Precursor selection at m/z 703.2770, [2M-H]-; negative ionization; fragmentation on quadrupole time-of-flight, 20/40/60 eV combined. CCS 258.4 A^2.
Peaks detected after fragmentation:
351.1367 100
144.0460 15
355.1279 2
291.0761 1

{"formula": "C20H20N2O4", "smiles": "COc1ccc(C(CCO)NC(=O)c2c[nH]c(=O)c3ccccc23)cc1"}
